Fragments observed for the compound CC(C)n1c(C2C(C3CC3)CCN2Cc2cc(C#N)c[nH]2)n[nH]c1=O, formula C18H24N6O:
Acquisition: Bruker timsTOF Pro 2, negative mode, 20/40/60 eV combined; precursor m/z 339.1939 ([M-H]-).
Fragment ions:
67.0290 | 0.03 / 84.0185 | 0.05 <C2H2N3O-> / 104.0369 | 0.29 <C6H4N2-> / 120.0588 | 0.04 / 126.0669 | 0.51 <C5H8N3O-> / 192.1014 | 0.02 <C9H12N4O-> / 193.1098 | 0.29 <C9H13N4O-> / 212.1192 | 0.99 <C13H14N3-> / 235.1558 | 1.00 <C12H19N4O-> / 339.1949 | 0.67 <C18H23N6O->
